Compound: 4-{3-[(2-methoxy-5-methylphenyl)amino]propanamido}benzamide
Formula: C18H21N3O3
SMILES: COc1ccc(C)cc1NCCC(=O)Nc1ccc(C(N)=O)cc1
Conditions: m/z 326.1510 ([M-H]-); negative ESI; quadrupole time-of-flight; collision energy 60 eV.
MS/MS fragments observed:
large, >30%: 92.051 117.046 135.057 | small, <5%: 175.051
Collision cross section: 186.0
